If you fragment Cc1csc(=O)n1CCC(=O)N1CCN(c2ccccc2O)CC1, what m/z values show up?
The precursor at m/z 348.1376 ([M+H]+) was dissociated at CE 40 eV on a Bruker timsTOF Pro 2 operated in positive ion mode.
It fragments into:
[100.022, 11] [C4H6NS+] [116.017, 94] [C4H6NOS+] [124.076, 14] [C7H10NO+] [128.017, 33] [C5H6NOS+] [136.076, 17] [C8H10NO+] [170.028, 100] [C7H8NO2S+] [177.104, 7] [C10H13N2O+] [179.118, 40] [C10H15N2O+] [190.087, 48] [C11H12NO2+] [191.118, 3] [C11H15N2O+] [205.097, 4] [C11H13N2O2+] [233.129, 18] [C13H17N2O2+]
